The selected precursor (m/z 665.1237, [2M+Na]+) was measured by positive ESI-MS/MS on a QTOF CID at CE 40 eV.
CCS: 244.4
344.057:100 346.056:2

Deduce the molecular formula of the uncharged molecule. C15H15NO5S
